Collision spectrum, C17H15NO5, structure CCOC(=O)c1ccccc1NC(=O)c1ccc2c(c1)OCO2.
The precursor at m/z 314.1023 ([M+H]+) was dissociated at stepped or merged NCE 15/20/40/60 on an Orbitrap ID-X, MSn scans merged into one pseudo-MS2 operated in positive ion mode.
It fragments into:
m/z 149.023: 100%; 65.038: 76%; 121.028: 30%; 268.060: 11%; 146.023: 8%; 139.039: 5%; 90.034: 5%; 63.023: 2%; 109.028: 2%
